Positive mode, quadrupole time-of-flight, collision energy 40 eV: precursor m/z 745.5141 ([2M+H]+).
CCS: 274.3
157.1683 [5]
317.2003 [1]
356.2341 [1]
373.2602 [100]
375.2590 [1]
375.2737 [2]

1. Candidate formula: C21H32N4O2
2. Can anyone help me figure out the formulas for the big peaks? 373.2602 C21H33N4O2+; 157.1683 C9H21N2+
3. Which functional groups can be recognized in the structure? amide, secondary amine, urea, benzene ring, piperidine
4. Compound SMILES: CC1(C)CC(NC(=O)NCc2cccc(NC(=O)C3CC3)c2)CC(C)(C)N1
